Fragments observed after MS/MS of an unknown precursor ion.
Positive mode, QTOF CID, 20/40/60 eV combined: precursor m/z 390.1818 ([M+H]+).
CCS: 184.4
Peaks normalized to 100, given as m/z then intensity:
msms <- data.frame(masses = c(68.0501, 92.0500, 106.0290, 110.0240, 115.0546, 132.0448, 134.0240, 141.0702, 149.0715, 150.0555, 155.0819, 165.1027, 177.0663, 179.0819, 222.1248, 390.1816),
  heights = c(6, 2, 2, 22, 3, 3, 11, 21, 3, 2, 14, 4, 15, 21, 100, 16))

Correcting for [M+H]+, the parent compound comes out at 390.1818 - 1.0073 = 389.1745 Da.
The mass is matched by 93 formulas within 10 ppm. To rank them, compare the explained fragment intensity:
C14H25FN7O3P +1.2 ppm, 98%
C20H24FN3O4 -1.4 ppm, 98%
C23H23N3O3 +1.5 ppm, 98%
C13H21F2N9O3 +2.5 ppm, 98%
C17H24N7O2P +4.1 ppm, 98%
Coverage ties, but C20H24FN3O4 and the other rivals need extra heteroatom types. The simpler C23H23N3O3 is right (+1.5 ppm; RDBE 14).
Observed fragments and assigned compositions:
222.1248 C11H16N3O2+, loss of C12H8O
179.0819 C9H11N2O2+, loss of C14H13NO
177.0663 C9H9N2O2+, loss of C14H15NO
141.0702 C11H9+, loss of C12H15N3O3
110.0240 C5H4NO2+, loss of C18H20N2O
Fragment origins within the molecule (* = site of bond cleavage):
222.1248 *N1CC2CC1C2c1ocnc1C(=O)N(C)C
141.0702 *Cc1ccc2ccccc2c1
What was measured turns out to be CN(C)C(=O)c1ncoc1C1C2CC1N(C(=O)Cc1ccc3ccccc3c1)C2, i.e. C23H23N3O3.
Note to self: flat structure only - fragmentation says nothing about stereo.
